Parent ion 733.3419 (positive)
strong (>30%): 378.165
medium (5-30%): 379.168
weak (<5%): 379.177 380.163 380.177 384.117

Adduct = [2M+Na]+
Formula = C17H21N7O2
Instrument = Bruker timsTOF Pro 2
Collision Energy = 20/40/60 eV combined
Ccs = 266.9
